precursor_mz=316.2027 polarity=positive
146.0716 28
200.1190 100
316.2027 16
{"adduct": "[M+H]+", "neutral_mass": "315.1947", "formula": "C18H25N3O2", "fragments": "200.1190 C12H14N3+; 146.0716 C8H8N3+", "rdbe": "8", "groups": "nitrile, pyridine, piperidine", "smiles": "Cc1ccc(N2CCC(OCC3CCCCO3)CC2)nc1C#N", "name": "3-methyl-6-{4-[(oxan-2-yl)methoxy]piperidin-1-yl}pyridine-2-carbonitrile", "instrument": "Bruker timsTOF Pro 2", "collision_energy": "20 eV", "ccs": "168.8"}
